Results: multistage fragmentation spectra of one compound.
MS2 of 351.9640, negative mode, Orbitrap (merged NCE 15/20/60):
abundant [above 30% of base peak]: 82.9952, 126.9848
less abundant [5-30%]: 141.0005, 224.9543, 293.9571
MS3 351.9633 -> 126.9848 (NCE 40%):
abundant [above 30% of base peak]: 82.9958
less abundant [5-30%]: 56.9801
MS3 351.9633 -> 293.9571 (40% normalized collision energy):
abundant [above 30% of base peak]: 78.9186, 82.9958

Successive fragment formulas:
C14H11BrNO3S- -(C2H2O2)-> C12H9BrNOS-
Ionization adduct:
[M-H]-
Top-ranked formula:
C14H12BrNO3S
Output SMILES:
C(OC(=O)c1ccsc1)C(=O)NCc1ccc(Br)cc1
